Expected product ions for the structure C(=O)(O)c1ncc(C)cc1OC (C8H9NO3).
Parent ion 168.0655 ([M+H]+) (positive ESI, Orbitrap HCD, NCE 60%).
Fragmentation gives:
s > 30 % at m/z 65.038 / 92.049 [C6H6N+].
m 5–30 % at m/z 110.060 [C6H8NO+].
